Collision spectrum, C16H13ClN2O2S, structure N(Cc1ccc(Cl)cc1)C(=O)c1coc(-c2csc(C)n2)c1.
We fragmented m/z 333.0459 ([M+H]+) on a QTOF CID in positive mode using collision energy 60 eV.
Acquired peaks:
Mass & Intensity & ion \\
89.0386 & 28.6 & C7H5+ \\
90.0460 & 9.7 & C7H6+ \\
94.9952 & 15.5 &  \\
97.0111 & 2.2 &  \\
98.9999 & 12.5 &  \\
122.9903 & 2.2 &  \\
125.0158 & 100.0 & C7H6Cl+ \\
126.0013 & 5.1 &  \\
136.0220 & 9.6 & C7H6NS+ \\
164.0168 & 3.4 & C8H6NOS+ \\
CCS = 189.4
